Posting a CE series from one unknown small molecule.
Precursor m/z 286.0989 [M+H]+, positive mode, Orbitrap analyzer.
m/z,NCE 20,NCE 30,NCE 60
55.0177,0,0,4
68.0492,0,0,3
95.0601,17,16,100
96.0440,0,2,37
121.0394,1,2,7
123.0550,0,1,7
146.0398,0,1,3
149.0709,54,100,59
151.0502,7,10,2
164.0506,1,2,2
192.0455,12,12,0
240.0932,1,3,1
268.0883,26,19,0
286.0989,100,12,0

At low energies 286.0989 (C15H13FN3O2+) dominates the spectrum; 95.0601 (C5H7N2+) does so at high energies.
{"fragments": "268.0883 C15H11FN3O+, 192.0455 C10H7FNO2+, 149.0709 C8H9N2O+, 95.0601 C5H7N2+", "formula": "C15H12FN3O2", "smiles": "O=C(Nc1cccnc1)C1CC(c2ccc(F)cc2)=NO1"}
